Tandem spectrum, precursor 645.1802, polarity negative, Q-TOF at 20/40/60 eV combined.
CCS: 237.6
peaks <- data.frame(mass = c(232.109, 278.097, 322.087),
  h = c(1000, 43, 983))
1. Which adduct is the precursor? [2M-H]-
2. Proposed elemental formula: C14H17N3O4S
3. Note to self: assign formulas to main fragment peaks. 322.087 C14H16N3O4S-; 232.109 C12H14N3O2-
4. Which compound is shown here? 3-{4-[(carbamoylamino)methyl]benzamido}thiolane-3-carboxylic acid
5. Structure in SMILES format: O=C(O)C1(NC(=O)c2ccc(CNC(N)=O)cc2)CCSC1
